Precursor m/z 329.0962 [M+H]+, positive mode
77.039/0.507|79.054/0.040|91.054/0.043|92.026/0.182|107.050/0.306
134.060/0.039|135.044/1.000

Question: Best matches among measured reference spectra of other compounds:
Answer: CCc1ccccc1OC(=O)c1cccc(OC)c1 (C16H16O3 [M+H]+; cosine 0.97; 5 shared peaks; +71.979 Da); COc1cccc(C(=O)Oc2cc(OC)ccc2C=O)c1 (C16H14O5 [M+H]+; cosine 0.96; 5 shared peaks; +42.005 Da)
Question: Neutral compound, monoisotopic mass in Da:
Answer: 328.0882
Question: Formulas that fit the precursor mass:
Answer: C10H22ClN4O2PS (-0.1 ppm), C8H18FN6O3PS (+2.0 ppm), C17H16N2O3S (+2.3 ppm), C11H17N6O2PS (+5.5 ppm), C12H22FO5PS (-6.2 ppm); 79 CHNOPSFCl formulas within 10 ppm
Question: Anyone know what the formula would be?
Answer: C17H16N2O3S
Question: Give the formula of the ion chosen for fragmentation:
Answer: C17H17N2O3S+
Question: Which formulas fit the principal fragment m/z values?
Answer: 107.050 C7H7O+, 92.026 C6H4O+, 91.054 C7H7+, 79.054 C6H7+, 77.039 C6H5+
Question: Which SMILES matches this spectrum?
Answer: COc1ccc(-c2nc(CS(=O)c3cccc(C)c3)no2)cc1
Question: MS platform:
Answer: Bruker timsTOF Pro 2
Question: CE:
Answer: 60 eV
Question: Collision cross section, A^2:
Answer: 173.5
